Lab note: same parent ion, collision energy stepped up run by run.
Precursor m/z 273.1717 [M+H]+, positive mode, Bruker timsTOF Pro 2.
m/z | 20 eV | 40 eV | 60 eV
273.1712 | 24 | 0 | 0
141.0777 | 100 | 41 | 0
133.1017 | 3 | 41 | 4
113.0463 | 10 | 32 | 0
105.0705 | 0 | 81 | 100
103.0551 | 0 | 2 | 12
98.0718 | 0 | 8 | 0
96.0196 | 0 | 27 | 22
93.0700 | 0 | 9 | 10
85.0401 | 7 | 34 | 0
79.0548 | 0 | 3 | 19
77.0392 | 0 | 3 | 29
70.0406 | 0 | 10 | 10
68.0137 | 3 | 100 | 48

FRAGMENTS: 141.0777 C5H9N4O+; 133.1017 C10H13+; 113.0463 C3H5N4O+; 96.0196 C3H2N3O+; 93.0700 C7H9+; 79.0548 C6H7+; 77.0392 C6H5+; 70.0406 C2H4N3+
FORMULA: C15H20N4O
SMILES: CCn1nncc1C(=O)NC(C)(C)c1cccc(C)c1
